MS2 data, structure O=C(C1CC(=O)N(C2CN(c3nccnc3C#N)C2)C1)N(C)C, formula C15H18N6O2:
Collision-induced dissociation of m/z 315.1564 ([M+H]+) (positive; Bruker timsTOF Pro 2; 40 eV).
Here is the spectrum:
No.,mass,Rel. Int. (%),annotation
1,72.045,3,C3H6NO+
2,105.045,3,C6H5N2+
3,132.056,8,C7H6N3+
4,133.052,10,C6H5N4+
5,140.071,17,C7H10NO2+
6,147.067,5,C7H7N4+
7,154.086,6,C8H12NO2+
8,159.067,100,C8H7N4+
Ion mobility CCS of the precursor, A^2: 166.6
